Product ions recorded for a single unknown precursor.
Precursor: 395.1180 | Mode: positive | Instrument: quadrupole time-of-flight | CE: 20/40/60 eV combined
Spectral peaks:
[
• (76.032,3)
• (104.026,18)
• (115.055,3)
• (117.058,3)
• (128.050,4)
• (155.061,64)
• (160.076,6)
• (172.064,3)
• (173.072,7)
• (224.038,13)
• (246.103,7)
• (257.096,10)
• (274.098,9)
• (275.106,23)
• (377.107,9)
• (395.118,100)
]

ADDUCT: [M+H]+
NEUTRAL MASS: 394.1100
PRECURSOR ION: C20H19N4O3S+
FRAGMENTS: 274.098 C17H12N3O+, 224.038 C10H10NO3S+, 155.061 C10H7N2+
FORMULA: C20H18N4O3S
RDBE: 14
GROUPS: amide; sulfonamide; benzene ring; pyridine
SMILES: O=C(Nc1ccc(-c2ccccn2)cn1)c1ccc(S(=O)(=O)NC2CC2)cc1
